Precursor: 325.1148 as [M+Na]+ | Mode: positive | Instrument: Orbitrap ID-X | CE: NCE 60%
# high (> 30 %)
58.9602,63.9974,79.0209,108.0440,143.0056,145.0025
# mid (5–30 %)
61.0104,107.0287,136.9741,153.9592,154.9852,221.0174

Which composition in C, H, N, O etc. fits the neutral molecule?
C16H18N2O4
Functional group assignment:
amide, furan
What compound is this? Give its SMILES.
O=C(NC1CCCCC1NC(=O)c1ccco1)c1ccco1
Name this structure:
N-[2-(2-furoylamino)cyclohexyl]-2-furamide
